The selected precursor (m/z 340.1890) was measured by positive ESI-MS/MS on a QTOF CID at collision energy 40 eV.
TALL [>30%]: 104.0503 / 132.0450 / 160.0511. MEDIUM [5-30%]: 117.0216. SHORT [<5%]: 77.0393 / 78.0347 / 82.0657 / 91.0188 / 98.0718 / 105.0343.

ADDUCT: [M+H]+
FORMULA: C17H21N7O
SMILES: CCn1cnnc1C1CCN(C(=O)c2ccc3c(c2)nnn3C)CC1
